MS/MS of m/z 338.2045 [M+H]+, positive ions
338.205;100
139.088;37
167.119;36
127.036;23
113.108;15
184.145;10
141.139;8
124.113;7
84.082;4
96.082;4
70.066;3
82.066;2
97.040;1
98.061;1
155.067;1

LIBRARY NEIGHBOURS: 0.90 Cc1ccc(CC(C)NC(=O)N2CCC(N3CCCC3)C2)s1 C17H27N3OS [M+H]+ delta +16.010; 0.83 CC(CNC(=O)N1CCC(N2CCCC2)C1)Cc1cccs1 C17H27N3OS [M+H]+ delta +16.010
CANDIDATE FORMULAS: C13H23N9O2 (-0.7 ppm), C18H25F2N3O (+1.9 ppm), C17H30ClF2NO (-3.5 ppm), C11H28N7O3P (-5.6 ppm), C12H28ClN7O2 (-6.2 ppm); 22 CHNOPSFCl formulas within 10 ppm
FORMULA: C18H25F2N3O
FRAGMENTS: 184.145 C9H18N3O+; 167.119 C9H15N2O+; 141.139 C8H17N2+; 139.088 C7H11N2O+; 127.036 C7H5F2+; 124.113 C8H14N+; 113.108 C6H13N2+; 84.082 C5H10N+
DIAGNOSTIC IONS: 70.066 = pyrrolinium (proline/pyrrolidine immonium)
SMILES: c1(C(CC)NC(=O)N2CCC(N3CCCC3)C2)cc(F)ccc1F
INSTRUMENT: Bruker timsTOF Pro 2
COLLISION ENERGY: stepped 20/40/60 eV
CCS: 174.8
